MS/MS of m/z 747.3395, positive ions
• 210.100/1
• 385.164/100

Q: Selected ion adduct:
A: [2M+Na]+
Q: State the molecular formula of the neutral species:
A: C21H22N4O2
Q: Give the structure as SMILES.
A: c1ccc2c(c1)OC(CNC(=O)N(C)Cc1cnn(-c3ccccc3)c1)C2
Q: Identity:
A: 1-[(2,3-dihydro-1-benzofuran-2-yl)methyl]-3-methyl-3-[(1-phenyl-1H-pyrazol-4-yl)methyl]urea
Q: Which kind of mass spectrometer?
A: Bruker timsTOF Pro 2
Q: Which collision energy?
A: 20/40/60 eV combined
Q: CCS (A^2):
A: 262.1
